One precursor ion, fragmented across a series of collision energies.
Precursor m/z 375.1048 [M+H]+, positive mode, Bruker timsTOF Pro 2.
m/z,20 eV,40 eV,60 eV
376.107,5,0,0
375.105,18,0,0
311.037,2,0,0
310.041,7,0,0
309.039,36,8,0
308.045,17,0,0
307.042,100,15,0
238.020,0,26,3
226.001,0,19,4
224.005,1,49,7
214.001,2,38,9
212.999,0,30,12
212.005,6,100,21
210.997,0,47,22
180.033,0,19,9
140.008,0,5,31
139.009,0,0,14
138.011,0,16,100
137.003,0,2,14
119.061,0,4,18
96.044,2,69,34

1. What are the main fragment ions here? 307.042 C13H12ClN4OS+, 238.020 C10H9ClN3S+, 224.005 C9H7ClN3S+, 212.005 C8H7ClN3S+, 180.033 C8H7ClN3+, 119.061 C7H7N2+, 96.044 C5H6NO+
2. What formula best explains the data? C18H19ClN4OS
3. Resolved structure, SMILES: Cc1cc(CSc2nnc(-c3ccccc3Cl)n2C2CCCC2)on1
